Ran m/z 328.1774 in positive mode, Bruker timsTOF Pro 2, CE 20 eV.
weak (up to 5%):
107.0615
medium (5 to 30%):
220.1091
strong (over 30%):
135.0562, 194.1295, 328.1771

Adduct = [M+H]+
Candidate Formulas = C17H21N5O2 (+1.8 ppm), C9H25N7O4S (+3.8 ppm), C14H31ClNO3P (-8.8 ppm); 30 CHNOPSFCl formulas within 10 ppm
Formula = C17H21N5O2
Rdbe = 10
Smiles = o1c(C)nnc1C12CCCC1CN(C(=O)c1c[nH]nc1C1CC1)C2
